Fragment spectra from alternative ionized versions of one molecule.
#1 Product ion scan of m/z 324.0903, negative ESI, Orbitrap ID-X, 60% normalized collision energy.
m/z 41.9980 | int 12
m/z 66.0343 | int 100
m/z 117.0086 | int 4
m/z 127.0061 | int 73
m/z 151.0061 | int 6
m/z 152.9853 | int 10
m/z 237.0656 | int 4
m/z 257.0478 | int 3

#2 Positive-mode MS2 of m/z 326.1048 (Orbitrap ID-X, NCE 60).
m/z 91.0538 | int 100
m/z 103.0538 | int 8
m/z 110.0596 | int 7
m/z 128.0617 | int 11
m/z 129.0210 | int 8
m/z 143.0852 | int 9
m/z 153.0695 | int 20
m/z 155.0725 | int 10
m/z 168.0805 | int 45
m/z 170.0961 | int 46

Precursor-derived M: 325.0976 from 324.0903 as [M-H]-, 325.0975 from 326.1048 as [M+H]+.
FORMULA	C18H16ClN3O
FRAGMENTS	from the [M-H]- precursor, 152.9853 C6H2ClN2O-, 151.0061 C7H4ClN2-, 127.0061 C5H4ClN2-, 66.0343 C4H4N-, 41.9980 CNO-
SMILES	O=C(Nc1ccc(Cl)cn1)C(Cc1ccccc1)n1cccc1
